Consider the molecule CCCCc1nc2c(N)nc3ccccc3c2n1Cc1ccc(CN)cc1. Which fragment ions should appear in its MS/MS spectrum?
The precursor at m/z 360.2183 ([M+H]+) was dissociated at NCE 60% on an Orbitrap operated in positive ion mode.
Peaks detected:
msms <- data.frame(m_z = c(91.0542, 93.0698, 95.0491, 103.0542, 120.0807, 197.0823, 198.0901, 241.1449),
  intensity = c(30, 100, 11, 9, 81, 7, 9, 22),
  annotation = c("C7H7+", "C7H9+", NA, "C8H7+", "C8H10N+", "C11H9N4+", "C11H10N4+", "C14H17N4+"))
